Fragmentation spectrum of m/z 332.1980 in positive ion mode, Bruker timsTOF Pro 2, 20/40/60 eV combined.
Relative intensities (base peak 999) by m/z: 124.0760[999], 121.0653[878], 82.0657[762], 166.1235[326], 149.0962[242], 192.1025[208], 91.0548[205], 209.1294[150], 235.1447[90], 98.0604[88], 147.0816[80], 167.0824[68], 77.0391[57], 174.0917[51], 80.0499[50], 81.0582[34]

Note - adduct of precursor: [M+H]+
Formula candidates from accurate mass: C11H25N9OS (+1.3 ppm), C17H30ClNO3 (-2.1 ppm), C18H25N3O3 (+3.4 ppm), C12H26N7O2P (+6.5 ppm), C13H25F4N3O2 (+7.3 ppm); 24 CHNOPSFCl formulas within 10 ppm
Predicted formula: C18H25N3O3
Predicted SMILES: COc1cccc(CCCNC(=O)NC(C)c2c(C)noc2C)c1
Name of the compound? 3-[1-(3,5-dimethyl-1,2-oxazol-4-yl)ethyl]-1-[3-(3-methoxyphenyl)propyl]urea
